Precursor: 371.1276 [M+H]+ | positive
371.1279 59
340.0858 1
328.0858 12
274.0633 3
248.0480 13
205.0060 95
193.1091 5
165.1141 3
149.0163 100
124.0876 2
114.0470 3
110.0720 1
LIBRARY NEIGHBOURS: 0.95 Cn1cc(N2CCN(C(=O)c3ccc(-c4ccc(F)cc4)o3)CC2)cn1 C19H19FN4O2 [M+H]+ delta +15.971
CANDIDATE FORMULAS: C19H19ClN4O2 (+1.8 ppm), C19H18F4O3 (+3.0 ppm), C13H21ClF2N4O4 (-4.4 ppm), C18H24FO3PS (+9.6 ppm); 120 CHNOPSFCl formulas within 10 ppm
FORMULA: C19H19ClN4O2
PRECURSOR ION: C19H20ClN4O2+
SMILES: N1(c2cnn(C)c2)CCN(C(=O)c2ccc(-c3ccccc3Cl)o2)CC1
NAME: 1-[5-(2-chlorophenyl)furan-2-carbonyl]-4-(1-methyl-1H-pyrazol-4-yl)piperazine
INSTRUMENT: Bruker timsTOF Pro 2
COLLISION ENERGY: 20/40/60 eV combined
CCS: 192.3
